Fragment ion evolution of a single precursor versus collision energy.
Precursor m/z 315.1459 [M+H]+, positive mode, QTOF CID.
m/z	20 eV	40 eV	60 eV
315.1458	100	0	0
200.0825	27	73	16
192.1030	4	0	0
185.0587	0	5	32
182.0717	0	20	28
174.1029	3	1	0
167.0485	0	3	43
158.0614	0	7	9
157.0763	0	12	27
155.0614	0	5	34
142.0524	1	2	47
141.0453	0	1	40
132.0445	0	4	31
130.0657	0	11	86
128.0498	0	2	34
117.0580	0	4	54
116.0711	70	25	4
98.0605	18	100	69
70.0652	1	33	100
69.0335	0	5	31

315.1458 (C16H19N4O3+) rules the low-energy spectrum, and 70.0652 (C4H8N+) rules the high-energy one.
What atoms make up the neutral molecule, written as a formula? C16H18N4O3. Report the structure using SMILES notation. C1CN(C(=O)Nc2nn(C)cc2-c2ccccc2)CC1C(=O)O.
